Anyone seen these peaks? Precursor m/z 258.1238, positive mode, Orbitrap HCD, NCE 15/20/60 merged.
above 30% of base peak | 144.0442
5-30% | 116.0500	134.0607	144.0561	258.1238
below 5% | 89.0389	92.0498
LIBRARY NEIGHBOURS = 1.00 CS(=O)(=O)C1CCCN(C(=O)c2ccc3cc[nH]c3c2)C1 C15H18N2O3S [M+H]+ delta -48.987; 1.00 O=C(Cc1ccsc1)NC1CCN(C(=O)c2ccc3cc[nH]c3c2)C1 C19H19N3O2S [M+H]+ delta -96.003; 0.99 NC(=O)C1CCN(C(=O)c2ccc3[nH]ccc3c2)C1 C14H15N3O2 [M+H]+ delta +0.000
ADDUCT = [M+H]+
FORMULA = C14H15N3O2
PRECURSOR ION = C14H16N3O2+
RDBE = 9
SMILES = O=C1CN(C(=O)c2ccc3cc[nH]c3c2)CCCN1
